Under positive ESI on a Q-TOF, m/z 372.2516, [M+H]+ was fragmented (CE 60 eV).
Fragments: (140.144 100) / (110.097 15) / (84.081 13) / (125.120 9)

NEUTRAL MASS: 371.2434
PRECURSOR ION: C19H30N7O+
FRAGMENTS: 140.144 C9H18N+, 125.120 C8H15N+, 110.097 C7H12N+, 84.081 C5H10N+
DIAGNOSTIC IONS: 84.081 = tetrahydropyridinium (piperidine type)
FORMULA: C19H29N7O
SMILES: CC(C)C(C(=O)N1CCN(c2cncc3ncnn23)CC1)N1CCCCC1
